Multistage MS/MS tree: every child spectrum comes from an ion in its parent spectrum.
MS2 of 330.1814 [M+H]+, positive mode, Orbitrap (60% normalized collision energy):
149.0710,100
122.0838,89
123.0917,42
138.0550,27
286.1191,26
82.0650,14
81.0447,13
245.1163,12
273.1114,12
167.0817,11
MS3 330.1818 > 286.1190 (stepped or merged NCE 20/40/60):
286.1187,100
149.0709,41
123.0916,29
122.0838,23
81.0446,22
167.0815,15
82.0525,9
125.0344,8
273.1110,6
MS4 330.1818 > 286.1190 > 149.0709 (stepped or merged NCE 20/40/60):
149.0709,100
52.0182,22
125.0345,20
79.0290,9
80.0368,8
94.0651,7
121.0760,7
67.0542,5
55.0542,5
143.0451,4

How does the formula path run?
C18H24N3O3+ -(C3H8)-> C15H16N3O3+ -(C7H7NO2)-> C8H9N2O+
{"formula": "C18H23N3O3", "smiles": "COc1ccc(NC(=O)c2cnc3n2CCCC3)cc1OC(C)C"}
